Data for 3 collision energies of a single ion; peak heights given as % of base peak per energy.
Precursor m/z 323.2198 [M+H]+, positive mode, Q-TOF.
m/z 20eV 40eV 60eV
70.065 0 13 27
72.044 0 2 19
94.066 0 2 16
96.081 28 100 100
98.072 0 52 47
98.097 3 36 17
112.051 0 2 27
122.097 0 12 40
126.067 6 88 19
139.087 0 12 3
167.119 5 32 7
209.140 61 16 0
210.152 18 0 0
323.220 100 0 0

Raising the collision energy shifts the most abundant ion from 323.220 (C15H27N6O2+) to 96.081 (C6H10N+).
{"fragments": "209.140 C10H17N4O+, 167.119 C9H15N2O+, 139.087 C7H11N2O+, 126.067 C5H8N3O+, 122.097 C8H12N+, 112.051 C4H6N3O+, 98.097 C6H12N+, 98.072 C4H8N3+", "formula": "C15H26N6O2", "smiles": "CN(C)c1noc(CN2CCC(N3CCCC3C(N)=O)CC2)n1"}
